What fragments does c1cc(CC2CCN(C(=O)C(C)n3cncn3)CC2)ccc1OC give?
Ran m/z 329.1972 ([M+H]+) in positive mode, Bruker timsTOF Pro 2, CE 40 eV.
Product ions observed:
strong (above 30% of base peak): 232.1703 [C15H22NO+],204.1389 [C13H18NO+],96.0816 [C6H10N+]
medium (5-30%): 260.1652 [C16H22NO2+],206.1543 [C13H20NO+],187.1116 [C13H15O+],175.1128 [C12H15O+],161.0965 [C11H13O+],159.0811 [C11H11O+],121.0656 [C8H9O+]
weak (below 5%): 162.0922,147.0808 [C10H11O+],146.0733,124.1121 [C8H14N+],84.0826 [C5H10N+],82.0661 [C5H8N+]
Ion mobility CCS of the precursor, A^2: 170.4
